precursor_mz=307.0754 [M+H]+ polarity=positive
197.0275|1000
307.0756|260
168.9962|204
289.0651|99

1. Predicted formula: C14H14N2O4S
2. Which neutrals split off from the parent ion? H2O (water) to 289.0651
3. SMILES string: CCS(=O)(=O)c1ccccc1C(=O)Nc1cnccc1O
4. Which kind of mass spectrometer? Bruker timsTOF Pro 2
5. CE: 20 eV
6. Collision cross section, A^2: 163.8
